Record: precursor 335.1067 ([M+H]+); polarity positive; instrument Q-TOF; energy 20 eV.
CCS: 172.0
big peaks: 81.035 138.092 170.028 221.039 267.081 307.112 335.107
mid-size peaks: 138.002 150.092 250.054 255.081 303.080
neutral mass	334.0987
precursor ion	C16H19N2O4S+
fragments	307.112 C15H19N2O3S+, 267.081 C12H15N2O3S+, 221.039 C10H9N2O2S+, 170.028 C7H8NO2S+, 81.035 C5H5O+
neutral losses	CO (carbon monoxide) to 307.112
formula	C16H18N2O4S
rdbe	9
smiles	COC(=O)c1ccsc1N1CCC(N(C)Cc2ccco2)C1=O
